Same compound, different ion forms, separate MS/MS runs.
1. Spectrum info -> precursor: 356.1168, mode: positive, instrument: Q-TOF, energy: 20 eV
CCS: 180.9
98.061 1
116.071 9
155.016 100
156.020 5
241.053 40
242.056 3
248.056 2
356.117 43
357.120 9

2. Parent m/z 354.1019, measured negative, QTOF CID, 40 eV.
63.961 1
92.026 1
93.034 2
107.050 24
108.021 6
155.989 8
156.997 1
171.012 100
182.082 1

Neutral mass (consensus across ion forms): 355.1095 from 356.1168 as [M+H]+; 355.1092 from 354.1019 as [M-H]-
1. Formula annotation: C16H21NO6S
2. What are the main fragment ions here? from the [M+H]+ precursor, 241.053 C11H13O4S+, 155.016 C7H7O2S+, 116.071 C5H10NO2+
3. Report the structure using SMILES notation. C(C(C)C(=O)N1CCC(C(=O)O)C1)S(=O)(=O)c1ccc(OC)cc1
4. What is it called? 1-[3-(4-methoxybenzenesulfonyl)-2-methylpropanoyl]pyrrolidine-3-carboxylic acid
